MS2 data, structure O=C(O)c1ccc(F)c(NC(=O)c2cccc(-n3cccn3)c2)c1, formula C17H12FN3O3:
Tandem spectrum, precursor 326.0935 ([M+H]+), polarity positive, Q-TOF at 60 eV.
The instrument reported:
m/z,相対強度,帰属
89.039,14,C7H5+
90.034,4,C6H4N+
106.029,6,C6H4NO+
116.050,67,
117.047,27,
142.053,28,C9H6N2+
143.061,100,
154.030,5,C7H5FNO2+
171.056,28,C10H7N2O+
205.076,4,
